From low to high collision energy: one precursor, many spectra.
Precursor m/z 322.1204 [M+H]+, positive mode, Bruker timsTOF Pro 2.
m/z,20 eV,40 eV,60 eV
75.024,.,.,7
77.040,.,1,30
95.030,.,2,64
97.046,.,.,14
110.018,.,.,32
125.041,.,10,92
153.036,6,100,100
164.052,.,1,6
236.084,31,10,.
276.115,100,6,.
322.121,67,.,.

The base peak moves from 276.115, C14H15FN3O2+, at the lowest energy to 153.036, C8H6FO2+, at the highest.
Formula	C15H16FN3O4
Smiles	COc1cc(C(=O)Nc2cnn(C(C)(C)C(=O)O)c2)ccc1F
